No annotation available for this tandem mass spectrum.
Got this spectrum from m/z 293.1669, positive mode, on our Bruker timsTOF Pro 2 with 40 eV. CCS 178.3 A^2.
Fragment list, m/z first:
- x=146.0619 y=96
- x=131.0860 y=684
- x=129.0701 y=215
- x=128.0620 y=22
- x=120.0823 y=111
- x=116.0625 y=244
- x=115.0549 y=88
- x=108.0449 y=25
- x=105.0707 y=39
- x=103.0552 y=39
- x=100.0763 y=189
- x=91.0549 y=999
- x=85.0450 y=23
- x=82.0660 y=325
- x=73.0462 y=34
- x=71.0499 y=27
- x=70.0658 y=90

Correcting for [M+H]+, the parent compound comes out at 293.1669 - 1.0073 = 292.1596 Da.
Elemental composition C16H21FN2O2 (+3.1 ppm, RDBE 7), picked from 15 formulas within 10 ppm.
Reading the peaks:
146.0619 C6H9FNO2+, loss of C10H13N
131.0860 C10H11+, loss of C6H11FN2O2
129.0701 C10H9+, loss of C6H13FN2O2
120.0823 C5H11FNO+, loss of C11H11NO
116.0625 C9H8+, loss of C7H14FN2O2
100.0763 C5H10NO+, loss of C11H12FNO
91.0549 C4H8FO+, loss of C12H14N2O
82.0660 C5H8N+, loss of C11H14FNO2
70.0658 C4H8N+, loss of C12H14FNO2; pyrrolinium (proline/pyrrolidine immonium)
For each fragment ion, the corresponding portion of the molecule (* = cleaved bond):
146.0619 *C(=O)N1CCC(F)(CO)C1
131.0860 *C1CC(c2ccccc2)C1
129.0701 *C1CC(c2ccccc2)C1
120.0823 *N1CCC(F)(CO)C1
The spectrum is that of 3-fluoro-3-(hydroxymethyl)-N-[(1r,3r)-3-phenylcyclobutyl]pyrrolidine-1-carboxamide, C16H21FN2O2, SMILES O=C(NC1CC(c2ccccc2)C1)N1CCC(F)(CO)C1.
